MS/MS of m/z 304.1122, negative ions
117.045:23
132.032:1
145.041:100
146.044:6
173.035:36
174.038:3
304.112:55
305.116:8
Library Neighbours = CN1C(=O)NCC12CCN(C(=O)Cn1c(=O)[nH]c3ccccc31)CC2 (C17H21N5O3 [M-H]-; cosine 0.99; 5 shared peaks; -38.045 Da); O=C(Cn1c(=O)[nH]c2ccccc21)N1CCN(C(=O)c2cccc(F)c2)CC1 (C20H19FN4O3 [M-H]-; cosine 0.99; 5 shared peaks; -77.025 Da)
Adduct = [M-H]-
Neutral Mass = 305.1198
Formula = C15H19N3O2S
Fragments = 173.035 C9H5N2O2-, 145.041 C8H5N2O-, 117.045 C7H5N2-
Smiles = CSC1CCN(C(=O)Cn2c(=O)[nH]c3ccccc32)CC1
Instrument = Bruker timsTOF Pro 2
Collision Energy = 20/40/60 eV combined
Ccs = 164.8
